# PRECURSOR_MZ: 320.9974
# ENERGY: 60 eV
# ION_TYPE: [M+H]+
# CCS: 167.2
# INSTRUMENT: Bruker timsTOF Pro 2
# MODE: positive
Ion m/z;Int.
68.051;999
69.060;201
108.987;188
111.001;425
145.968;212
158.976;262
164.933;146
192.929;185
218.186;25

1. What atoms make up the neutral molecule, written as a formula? C10H10Cl2N4O2S
2. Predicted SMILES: CC(c1nnnn1C)S(=O)(=O)c1ccc(Cl)c(Cl)c1
